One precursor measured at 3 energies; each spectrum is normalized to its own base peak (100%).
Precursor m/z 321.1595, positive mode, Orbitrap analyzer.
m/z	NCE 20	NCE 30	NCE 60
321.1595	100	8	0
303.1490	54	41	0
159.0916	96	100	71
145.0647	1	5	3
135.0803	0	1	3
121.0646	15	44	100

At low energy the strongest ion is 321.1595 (C20H21N2O2+), but at high energy 121.0646 (C8H9O+) outgrows it.
Question: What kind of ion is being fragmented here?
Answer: [M+H]+
Question: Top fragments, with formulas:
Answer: 303.1490 C20H19N2O+; 159.0916 C10H11N2+; 121.0646 C8H9O+
Question: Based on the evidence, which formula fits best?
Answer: C20H20N2O2
Question: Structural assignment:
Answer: COc1ccc(CCC(=O)Nc2cccc3ccc(C)nc23)cc1
